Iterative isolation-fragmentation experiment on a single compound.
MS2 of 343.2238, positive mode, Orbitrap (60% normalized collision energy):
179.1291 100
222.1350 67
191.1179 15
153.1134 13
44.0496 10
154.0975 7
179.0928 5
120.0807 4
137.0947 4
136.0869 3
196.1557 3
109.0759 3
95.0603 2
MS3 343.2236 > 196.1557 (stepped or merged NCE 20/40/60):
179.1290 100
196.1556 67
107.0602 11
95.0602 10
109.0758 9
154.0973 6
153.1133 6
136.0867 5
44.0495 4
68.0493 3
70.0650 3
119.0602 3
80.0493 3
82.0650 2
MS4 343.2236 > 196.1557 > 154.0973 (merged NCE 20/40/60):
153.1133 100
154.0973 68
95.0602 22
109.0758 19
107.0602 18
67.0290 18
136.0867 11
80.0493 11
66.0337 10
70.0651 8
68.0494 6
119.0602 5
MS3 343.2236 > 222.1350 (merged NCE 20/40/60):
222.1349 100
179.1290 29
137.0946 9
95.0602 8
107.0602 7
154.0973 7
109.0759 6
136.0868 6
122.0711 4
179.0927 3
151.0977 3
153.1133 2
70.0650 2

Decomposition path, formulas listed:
C18H27N6O+ -(C9H9NO)-> C9H18N5+
C18H27N6O+ -(C8H11N)-> C10H16N5O+
PRECURSOR_TYPE:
[M+H]+
What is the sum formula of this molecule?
C18H26N6O
SMILES:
Cc1cc(N(C)C)nc(NCCNC(=O)Nc2ccc(C)c(C)c2)n1
